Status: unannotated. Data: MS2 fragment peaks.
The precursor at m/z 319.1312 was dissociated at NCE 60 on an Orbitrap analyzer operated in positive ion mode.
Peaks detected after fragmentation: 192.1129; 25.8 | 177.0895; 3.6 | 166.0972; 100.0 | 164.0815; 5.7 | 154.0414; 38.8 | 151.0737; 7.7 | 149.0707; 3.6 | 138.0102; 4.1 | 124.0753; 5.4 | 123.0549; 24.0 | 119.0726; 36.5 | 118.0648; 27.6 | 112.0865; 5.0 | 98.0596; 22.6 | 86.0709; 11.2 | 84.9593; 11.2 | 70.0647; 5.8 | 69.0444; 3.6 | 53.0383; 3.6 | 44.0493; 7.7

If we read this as [M+H]+, the neutral should be 319.1312 - 1.0073 = 318.1239 Da.
Formula: C16H19ClN4O, -2.6 ppm, RDBE 9 (one of 31 candidates at 5 ppm).
Key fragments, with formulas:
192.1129 C10H14N3O+, loss of C6H6ClN
166.0972 C8H12N3O+, loss of C8H8ClN
154.0414 C8H9ClN+, loss of C8H11N3O
123.0549 C6H7N2O+, loss of C10H13ClN2
119.0726 C8H9N+, loss of C8H11ClN3O
118.0648 C8H8N+, loss of C8H12ClN3O
44.0493 C2H6N+, loss of C14H14ClN3O
In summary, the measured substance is CCc1cc(=O)nc(N2CCN(c3ccccc3Cl)CC2)[nH]1, of composition C16H19ClN4O.
